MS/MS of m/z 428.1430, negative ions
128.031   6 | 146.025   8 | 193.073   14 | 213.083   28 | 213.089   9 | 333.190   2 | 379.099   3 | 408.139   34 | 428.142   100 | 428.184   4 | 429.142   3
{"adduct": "[M-H]-", "formula": "C22H21F2N3O4", "fragments": "408.139 C22H19FN3O4-; 379.099 C20H14FN3O4-; 146.025 C8H4NO2-; 128.031 C6H4F2N-", "smiles": "CCN(CC(=O)Nc1c(F)cccc1F)C(=O)CCCN1C(=O)c2ccccc2C1=O", "instrument": "Bruker timsTOF Pro 2", "collision_energy": "20 eV", "ccs": "203.7"}
